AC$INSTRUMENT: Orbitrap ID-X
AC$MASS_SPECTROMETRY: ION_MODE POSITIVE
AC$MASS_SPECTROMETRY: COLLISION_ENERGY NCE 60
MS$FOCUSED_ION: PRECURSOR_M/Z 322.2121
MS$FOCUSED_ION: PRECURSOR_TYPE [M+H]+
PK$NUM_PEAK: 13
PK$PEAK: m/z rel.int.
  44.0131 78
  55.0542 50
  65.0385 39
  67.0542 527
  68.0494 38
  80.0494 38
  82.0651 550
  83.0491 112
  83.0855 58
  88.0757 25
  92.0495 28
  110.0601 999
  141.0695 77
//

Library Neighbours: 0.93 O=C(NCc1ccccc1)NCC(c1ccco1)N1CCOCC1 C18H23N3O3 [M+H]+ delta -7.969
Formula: C17H27N3O3
Fragments: 110.0601 C6H8NO+; 83.0491 C5H7O+; 82.0651 C5H8N+; 67.0542 C5H7+; 44.0131 CH2NO+
Smiles: O=C(NCC(c1ccco1)N1CCOCC1)NC1CCCCC1
